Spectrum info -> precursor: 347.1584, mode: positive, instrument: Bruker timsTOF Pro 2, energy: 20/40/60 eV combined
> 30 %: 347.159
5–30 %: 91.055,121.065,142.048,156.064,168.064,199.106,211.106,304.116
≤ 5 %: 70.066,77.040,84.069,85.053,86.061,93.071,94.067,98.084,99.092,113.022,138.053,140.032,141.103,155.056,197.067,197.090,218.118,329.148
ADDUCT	[M+H]+
FORMULA	C16H21F3N2O3
SMILES	C1CN(CC(O)C(F)(F)F)CCN1C(=O)COc1ccccc1C
NAME	2-(2-methylphenoxy)-1-[4-(3,3,3-trifluoro-2-hydroxypropyl)piperazin-1-yl]ethan-1-one
